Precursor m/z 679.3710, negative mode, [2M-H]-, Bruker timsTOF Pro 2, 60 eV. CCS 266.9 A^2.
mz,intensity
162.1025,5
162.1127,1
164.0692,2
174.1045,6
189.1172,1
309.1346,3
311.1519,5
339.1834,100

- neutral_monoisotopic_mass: 340.1899
- Molecular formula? C19H24N4O2
- Exercise: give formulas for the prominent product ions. 339.1834 C19H23N4O2-, 311.1519 C17H19N4O2-, 174.1045 C10H12N3-, 162.1025 C9H12N3-
- What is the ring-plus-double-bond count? 10
- What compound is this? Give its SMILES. CCOc1cccc(C(=O)N2CCC(c3n[nH]c(C4CC4)n3)CC2)c1
